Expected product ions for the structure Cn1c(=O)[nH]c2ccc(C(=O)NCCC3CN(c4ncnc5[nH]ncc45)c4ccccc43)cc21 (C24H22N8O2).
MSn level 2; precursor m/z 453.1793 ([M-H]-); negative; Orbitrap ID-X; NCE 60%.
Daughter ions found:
41.998 43
65.014 18
90.009 8
92.025 13
117.020 6
118.028 5
119.036 5
132.032 16
133.051 5
147.056 100
190.062 21
216.077 7
234.077 12
247.086 8
262.109 22
279.136 17
